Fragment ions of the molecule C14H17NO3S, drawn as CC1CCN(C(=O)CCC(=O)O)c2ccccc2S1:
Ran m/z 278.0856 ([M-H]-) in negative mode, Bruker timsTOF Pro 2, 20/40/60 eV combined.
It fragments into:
92.0504,3 <C6H6N->
99.0089,53 <C4H3O3->
123.0151,5 <C6H5NS->
134.0068,37 <C7H4NS->
136.0231,100 <C7H6NS->
178.0700,78 <C10H12NS->
278.0855,4 <C14H16NO3S->
CCS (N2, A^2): 167.2
